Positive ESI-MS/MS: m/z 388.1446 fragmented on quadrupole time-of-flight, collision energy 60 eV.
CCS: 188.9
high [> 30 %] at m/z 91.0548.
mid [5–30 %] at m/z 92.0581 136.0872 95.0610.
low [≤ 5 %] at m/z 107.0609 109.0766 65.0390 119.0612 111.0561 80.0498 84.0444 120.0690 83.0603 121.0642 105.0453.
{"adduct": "[M+H]+", "neutral_mass": "387.1365", "precursor_ion": "C18H22N5O3S+", "fragments": "136.0872 C7H10N3+, 95.0610 C5H7N2+, 91.0548 C7H7+", "diagnostic_ions": "91.0548 = benzyl/tropylium", "formula": "C18H21N5O3S", "rdbe": "11", "groups": "sulfonamide; benzene ring; pyrazole", "smiles": "Cn1cc(C2OCCC2NS(=O)(=O)c2cnn(Cc3ccccc3)c2)cn1", "name": "1-benzyl-N-[(2R,3S)-2-(1-methyl-1H-pyrazol-4-yl)oxolan-3-yl]-1H-pyrazole-4-sulfonamide"}
